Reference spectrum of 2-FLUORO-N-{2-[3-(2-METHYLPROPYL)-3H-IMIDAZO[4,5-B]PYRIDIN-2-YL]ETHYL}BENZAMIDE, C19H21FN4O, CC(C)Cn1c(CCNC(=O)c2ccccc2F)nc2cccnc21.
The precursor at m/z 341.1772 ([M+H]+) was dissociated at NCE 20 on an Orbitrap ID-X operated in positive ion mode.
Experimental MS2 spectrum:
100.0755 62
105.0696 40
146.0715 39
202.1338 324
285.1150 26
341.1769 999
